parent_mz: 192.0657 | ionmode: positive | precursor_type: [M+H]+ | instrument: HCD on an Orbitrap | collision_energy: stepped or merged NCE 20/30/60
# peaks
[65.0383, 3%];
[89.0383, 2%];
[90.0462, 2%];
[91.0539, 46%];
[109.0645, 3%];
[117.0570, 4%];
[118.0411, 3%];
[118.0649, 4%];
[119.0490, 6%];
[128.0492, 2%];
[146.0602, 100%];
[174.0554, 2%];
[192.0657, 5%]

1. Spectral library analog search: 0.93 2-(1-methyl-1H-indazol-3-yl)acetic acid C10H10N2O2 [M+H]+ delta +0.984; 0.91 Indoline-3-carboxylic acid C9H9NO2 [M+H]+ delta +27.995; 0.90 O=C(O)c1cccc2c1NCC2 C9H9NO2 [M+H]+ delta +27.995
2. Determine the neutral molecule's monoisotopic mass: 191.0582
3. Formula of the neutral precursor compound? C10H9NO3
4. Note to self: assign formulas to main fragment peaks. 146.0602 C9H8NO+, 119.0490 C8H7O+, 91.0539 C7H7+
5. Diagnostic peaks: 91.0539 = benzyl/tropylium
6. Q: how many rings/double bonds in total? 7
7. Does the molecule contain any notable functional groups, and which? carboxylic acid; lactam; benzene ring
8. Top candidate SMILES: O=C(O)CN1Cc2ccccc2C1=O
